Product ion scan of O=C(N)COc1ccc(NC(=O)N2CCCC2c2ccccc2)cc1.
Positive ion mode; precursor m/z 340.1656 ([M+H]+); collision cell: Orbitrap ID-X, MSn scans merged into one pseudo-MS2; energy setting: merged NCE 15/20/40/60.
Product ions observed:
         m/z       I(rel)
     65.0385           26
     69.0333           43
     70.0649          127
     91.0540          572
     94.0648           68
     95.0490           27
    105.0334           51
    108.0441           71
    116.0618           84
    129.0695          133
    131.0853          721
    146.0962           25
    148.1121          174
    167.0815           22
    174.0914          180
    340.1652          999
